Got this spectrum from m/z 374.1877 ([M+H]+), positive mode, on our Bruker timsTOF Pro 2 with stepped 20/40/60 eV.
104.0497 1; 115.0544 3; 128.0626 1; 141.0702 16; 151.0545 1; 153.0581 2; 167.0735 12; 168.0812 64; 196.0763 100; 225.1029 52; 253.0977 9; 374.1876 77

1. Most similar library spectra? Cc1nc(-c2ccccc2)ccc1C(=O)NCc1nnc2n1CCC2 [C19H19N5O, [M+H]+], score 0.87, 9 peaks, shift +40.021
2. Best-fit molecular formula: C23H23N3O2
3. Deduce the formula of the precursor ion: C23H24N3O2+
4. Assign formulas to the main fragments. 253.0977 C15H13N2O2+; 225.1029 C14H13N2O+; 196.0763 C13H10NO+; 168.0812 C12H10N+; 167.0735 C12H9N+
5. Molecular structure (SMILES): CCc1ccccc1NC(=O)CNC(=O)c1ccc(-c2ccccc2)nc1C
